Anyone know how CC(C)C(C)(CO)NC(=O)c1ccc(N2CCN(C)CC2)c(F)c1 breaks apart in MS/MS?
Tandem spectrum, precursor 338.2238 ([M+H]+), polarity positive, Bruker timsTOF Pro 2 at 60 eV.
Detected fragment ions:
91.0553 38
117.0580 21
136.0565 32
137.0644 33
138.0721 100
164.0514 35
165.0474 24
181.0779 87
Collision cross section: 197.7
